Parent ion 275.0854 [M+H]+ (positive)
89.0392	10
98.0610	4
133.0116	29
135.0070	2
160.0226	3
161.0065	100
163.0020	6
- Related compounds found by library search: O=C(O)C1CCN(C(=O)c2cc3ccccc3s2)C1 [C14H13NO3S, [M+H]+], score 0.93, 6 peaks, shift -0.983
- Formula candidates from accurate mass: C7H14N8S2 (-0.6 ppm), C9H17F3N2S2 (-1.5 ppm), C14H14N2O2S (+1.9 ppm), C8H14ClF3N4O (-9.9 ppm); 40 CHNOPSFCl formulas within 10 ppm
- Identify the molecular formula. C14H14N2O2S
- Suggested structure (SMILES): CN1CCC(NC(=O)c2cc3ccccc3s2)C1=O
- Instrument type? Bruker timsTOF Pro 2
- CE: 40 eV
- CCS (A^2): 161.0
